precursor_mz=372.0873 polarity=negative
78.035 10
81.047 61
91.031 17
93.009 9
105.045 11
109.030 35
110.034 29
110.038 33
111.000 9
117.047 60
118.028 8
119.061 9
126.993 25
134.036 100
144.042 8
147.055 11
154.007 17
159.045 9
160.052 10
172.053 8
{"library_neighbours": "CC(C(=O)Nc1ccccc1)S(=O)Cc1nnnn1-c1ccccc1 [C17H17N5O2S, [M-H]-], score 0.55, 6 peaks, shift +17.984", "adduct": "[M-H]-", "formula": "C17H16ClN5O3", "smiles": "N(Cc1cc(Cl)ccc1OC)C(=O)c1cnn(-c2ccc(=O)[nH]n2)c1C", "instrument": "Bruker timsTOF Pro 2", "collision_energy": "60 eV", "ccs": "199.8"}
